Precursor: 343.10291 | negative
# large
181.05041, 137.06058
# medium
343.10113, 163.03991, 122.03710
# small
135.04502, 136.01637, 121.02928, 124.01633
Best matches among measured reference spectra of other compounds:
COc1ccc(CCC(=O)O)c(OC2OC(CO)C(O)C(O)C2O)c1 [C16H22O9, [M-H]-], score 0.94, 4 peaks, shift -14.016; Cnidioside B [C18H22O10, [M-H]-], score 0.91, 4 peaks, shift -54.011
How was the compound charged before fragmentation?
[M-H]-
Possible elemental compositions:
C10H21ClN4O7 (+0.9 ppm), C13H22F2O6S (-1.0 ppm), C15H20O9 (-1.6 ppm), C18H18FN2O2P (+3.5 ppm), C8H16F3N8O2P (+4.6 ppm); 42 CHNOPSFCl formulas within 5 ppm
From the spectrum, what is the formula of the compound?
C15H20O9
Chemical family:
Organooxygen compounds / Carbohydrates and carbohydrate conjugates
Resolved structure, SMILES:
O=C(O)CCc1cccc(O)c1OC1OC(CO)C(O)C(O)C1O
Which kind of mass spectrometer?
Orbitrap ID-X
Collision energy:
NCE 20/30/60 merged
